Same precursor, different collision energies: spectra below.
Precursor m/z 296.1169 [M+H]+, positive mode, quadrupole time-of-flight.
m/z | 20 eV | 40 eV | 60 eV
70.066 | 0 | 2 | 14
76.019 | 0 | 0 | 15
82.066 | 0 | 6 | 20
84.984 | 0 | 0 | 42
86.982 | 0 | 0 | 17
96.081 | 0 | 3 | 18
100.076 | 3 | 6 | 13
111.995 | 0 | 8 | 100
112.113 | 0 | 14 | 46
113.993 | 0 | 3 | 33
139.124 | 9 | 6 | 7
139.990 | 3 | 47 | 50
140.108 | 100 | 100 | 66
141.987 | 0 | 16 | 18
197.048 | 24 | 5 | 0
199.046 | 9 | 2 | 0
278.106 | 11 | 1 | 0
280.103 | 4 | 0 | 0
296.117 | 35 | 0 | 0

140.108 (C8H14NO+) dominates at low energy and 111.995 (C5H3ClN+) at high energy.
Fragments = 278.106 C14H17ClN3O+, 197.048 C9H10ClN2O+, 140.108 C8H14NO+, 139.990 C6H3ClNO+, 112.113 C7H14N+, 111.995 C5H3ClN+, 100.076 C5H10NO+, 96.081 C6H10N+
Formula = C14H18ClN3O2
Smiles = CC(CNC(=O)c1ccncc1Cl)N1CCCCC1=O
